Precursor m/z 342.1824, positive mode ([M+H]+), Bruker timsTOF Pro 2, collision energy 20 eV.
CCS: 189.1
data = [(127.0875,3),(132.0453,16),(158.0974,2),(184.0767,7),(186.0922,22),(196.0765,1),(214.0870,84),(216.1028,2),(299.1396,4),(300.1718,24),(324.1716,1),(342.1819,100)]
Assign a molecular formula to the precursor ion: C19H24N3O3+. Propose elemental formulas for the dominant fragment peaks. 300.1718 C17H22N3O2+; 299.1396 C17H19N2O3+; 214.0870 C13H12NO2+; 186.0922 C12H12NO+; 184.0767 C12H10NO+; 132.0453 C8H6NO+. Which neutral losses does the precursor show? C2H2O (ketene) to 300.1718. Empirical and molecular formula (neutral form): C19H23N3O3. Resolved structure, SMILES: CC(=O)N1CCN(Cc2cccc(NC(=O)c3occc3C)c2)CC1.
